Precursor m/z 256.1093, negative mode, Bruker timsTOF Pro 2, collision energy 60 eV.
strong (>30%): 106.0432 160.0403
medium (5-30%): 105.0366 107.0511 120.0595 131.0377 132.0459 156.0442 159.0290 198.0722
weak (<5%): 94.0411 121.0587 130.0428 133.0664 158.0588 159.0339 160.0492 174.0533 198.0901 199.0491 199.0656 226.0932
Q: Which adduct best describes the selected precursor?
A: [M-H]-
Q: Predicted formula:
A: C14H15N3O2
Q: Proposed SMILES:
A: Cc1ccc(C(=O)N2CCCc3n[nH]cc32)cc1O
